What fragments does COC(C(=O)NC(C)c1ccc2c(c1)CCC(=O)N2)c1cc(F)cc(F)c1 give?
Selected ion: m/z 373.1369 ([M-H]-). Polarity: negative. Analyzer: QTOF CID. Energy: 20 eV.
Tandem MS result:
(126.057,69)
(171.019,91)
(173.015,3)
(200.058,100) "C11H8N2O2-"
(215.050,3)
(257.138,3)
(265.103,67)
(265.141,11)
(315.137,3)
(327.109,99) "C19H15F2NO2-"
(327.117,72) "C18H16FN2O3-"
(328.125,63) "C18H17FN2O3-"
